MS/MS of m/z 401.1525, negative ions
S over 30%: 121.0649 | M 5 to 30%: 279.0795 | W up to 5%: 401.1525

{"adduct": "[M-H]-", "formula": "C21H26N2O4S", "name": "N-[3-(4-ethylphenoxy)propyl]-4-(5-oxopyrrolidin-3-yl)benzenesulfonamide", "smiles": "CCc1ccc(OCCCNS(=O)(=O)c2ccc(C3CNC(=O)C3)cc2)cc1", "instrument": "Orbitrap ID-X", "collision_energy": "30% (normalized)"}
